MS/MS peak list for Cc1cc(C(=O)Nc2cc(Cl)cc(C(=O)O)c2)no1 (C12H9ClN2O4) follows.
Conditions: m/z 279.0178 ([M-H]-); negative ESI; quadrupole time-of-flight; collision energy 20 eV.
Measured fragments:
    Masse 82.0308 Int. 1000 = C4H4NO-
    Masse 168.9936 Int. 73
    Masse 195.9817 Int. 28 = C8H3ClNO3-
    Masse 199.0510 Int. 458 = C11H7N2O2-
    Masse 235.0274 Int. 475 = C11H8ClN2O2-
    Masse 279.0193 Int. 588 = C12H8ClN2O4-
CCS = 168.7
